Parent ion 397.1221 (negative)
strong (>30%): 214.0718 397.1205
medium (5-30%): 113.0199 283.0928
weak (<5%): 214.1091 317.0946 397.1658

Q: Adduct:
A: [M-H]-
Q: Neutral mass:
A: 398.1303
Q: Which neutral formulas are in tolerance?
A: C17H26F3O3PS (+0.4 ppm), C19H16F2N6O2 (-2.3 ppm), C12H21F3N8S2 (+2.8 ppm); 84 CHNOPSFCl formulas within 5 ppm
Q: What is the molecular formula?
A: C19H16F2N6O2
Q: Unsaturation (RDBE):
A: 14
Q: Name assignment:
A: 2,4-difluoro-N-(2-(4-((furan-2-ylmethyl)amino)-1H-pyrazolo(3,4-d)pyrimidin-1-yl)ethyl)benzamide
Q: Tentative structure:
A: O=C(NCCn1ncc2c(NCc3ccco3)ncnc21)c1ccc(F)cc1F
Q: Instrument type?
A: Orbitrap ID-X
Q: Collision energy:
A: 20% (normalized)
